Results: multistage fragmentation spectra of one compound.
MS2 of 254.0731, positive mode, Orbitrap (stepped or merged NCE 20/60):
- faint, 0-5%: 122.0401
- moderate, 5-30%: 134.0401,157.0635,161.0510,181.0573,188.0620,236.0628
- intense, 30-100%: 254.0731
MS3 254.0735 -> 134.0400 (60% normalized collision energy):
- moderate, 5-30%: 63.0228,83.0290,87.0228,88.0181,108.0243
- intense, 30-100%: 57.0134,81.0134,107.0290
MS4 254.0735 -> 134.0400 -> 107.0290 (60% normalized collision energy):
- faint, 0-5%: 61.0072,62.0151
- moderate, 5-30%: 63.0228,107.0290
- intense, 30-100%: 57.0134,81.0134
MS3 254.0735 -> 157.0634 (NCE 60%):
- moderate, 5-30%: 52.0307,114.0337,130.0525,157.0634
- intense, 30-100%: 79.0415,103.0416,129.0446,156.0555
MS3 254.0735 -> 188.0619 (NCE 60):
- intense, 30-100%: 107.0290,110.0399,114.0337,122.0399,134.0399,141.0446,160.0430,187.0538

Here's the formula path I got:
C11H10F2N3O2+ -(C2H3F2O2)-> C9H7N3+
C11H10F2N3O2+ -(CH3FO2)-> C10H7FN3+
1. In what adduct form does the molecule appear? [M+H]+
2. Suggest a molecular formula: C11H9F2N3O2
3. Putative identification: 5-cyclopropyl-7-(difluoromethyl)pyrazolo[1,5-a]pyrimidine-3-carboxylic acid
4. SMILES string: O=C(O)c1cnn2c(C(F)F)cc(C3CC3)nc12
